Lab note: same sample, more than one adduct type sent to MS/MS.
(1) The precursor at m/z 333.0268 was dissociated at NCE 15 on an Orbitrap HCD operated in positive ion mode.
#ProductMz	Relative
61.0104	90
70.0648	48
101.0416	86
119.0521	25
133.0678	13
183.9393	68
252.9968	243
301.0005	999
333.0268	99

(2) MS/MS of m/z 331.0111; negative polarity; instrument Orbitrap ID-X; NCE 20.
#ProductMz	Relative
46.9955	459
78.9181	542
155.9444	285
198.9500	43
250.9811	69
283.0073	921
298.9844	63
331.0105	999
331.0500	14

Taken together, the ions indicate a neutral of 332.0195 from 333.0268 as [M+H]+; 332.0184 from 331.0111 as [M-H]-.
formula	C12H17BrN2O2S
fragments	from the [M-H]- precursor, 283.0073 C11H12BrN2O2-, 250.9811 C10H8BrN2O-, 155.9444 C5H3BrN-, 78.9181 Br-, 46.9955 CH3S-
smiles	COC(CCSC)CNC(=O)c1cncc(Br)c1
